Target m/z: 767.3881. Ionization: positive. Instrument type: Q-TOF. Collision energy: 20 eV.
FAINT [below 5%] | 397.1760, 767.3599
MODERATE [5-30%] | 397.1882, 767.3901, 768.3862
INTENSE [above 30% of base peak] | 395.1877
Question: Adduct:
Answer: [2M+Na]+
Question: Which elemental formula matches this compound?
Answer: C20H28N4OS
Question: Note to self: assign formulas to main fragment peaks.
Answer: 395.1877 C20H28N4NaOS+
